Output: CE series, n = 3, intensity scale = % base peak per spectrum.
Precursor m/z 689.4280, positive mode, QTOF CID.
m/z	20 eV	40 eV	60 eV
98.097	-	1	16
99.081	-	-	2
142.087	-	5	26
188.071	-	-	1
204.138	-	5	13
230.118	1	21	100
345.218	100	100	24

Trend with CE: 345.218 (C20H29N2O3+) dominant early, 230.118 (C14H16NO2+) dominant late.
The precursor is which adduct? [2M+H]+
Formula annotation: C20H28N2O3
Structure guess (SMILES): CCCn1c(C)c(C(=O)N2CCC(C)C(O)C2)c2cc(OC)ccc21
